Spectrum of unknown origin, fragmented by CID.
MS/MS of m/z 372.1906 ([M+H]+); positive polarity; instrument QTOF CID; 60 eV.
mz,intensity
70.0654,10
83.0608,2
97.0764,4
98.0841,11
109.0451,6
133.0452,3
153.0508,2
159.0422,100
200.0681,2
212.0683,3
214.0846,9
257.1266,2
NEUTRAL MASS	371.1821
PRECURSOR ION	C18H25F3N3O2+
FRAGMENTS	214.0846 C11H11F3N+, 159.0422 C8H6F3+, 109.0451 C7H6F+, 98.0841 C5H10N2+, 97.0764 C5H9N2+, 70.0654 C4H8N+
FORMULA	C18H24F3N3O2
RDBE	7
GROUPS	amide; tertiary amine; benzene ring; piperazine; morpholine; trifluoromethyl
SMILES	O=C(CN1CCN(Cc2cccc(C(F)(F)F)c2)CC1)N1CCOCC1
